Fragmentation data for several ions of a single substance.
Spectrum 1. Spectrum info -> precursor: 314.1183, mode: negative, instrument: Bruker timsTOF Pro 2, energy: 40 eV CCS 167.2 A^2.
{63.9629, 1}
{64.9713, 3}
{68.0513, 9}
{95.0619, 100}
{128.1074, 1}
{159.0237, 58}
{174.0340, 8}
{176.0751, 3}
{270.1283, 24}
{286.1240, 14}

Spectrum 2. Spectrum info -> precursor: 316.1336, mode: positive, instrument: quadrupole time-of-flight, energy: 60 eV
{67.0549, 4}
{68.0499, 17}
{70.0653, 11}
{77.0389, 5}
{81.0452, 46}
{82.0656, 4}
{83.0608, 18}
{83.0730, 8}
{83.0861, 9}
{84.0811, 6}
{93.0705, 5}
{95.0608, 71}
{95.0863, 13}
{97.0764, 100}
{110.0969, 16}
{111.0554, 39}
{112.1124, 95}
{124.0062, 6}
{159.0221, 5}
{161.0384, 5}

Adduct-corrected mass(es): 315.1256 from 314.1183 as [M-H]-, 315.1263 from 316.1336 as [M+H]+.
Question: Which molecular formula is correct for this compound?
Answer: C13H21N3O4S
Question: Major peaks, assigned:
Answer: from the [M+H]+ precursor, 112.1124 C7H14N+; 97.0764 C5H9N2+; 95.0608 C5H7N2+; 83.0608 C4H7N2+; 81.0452 C4H5N2+
Question: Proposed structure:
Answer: Cc1cnn(C)c1S(=O)(=O)N1CCCCCCC1C(=O)O
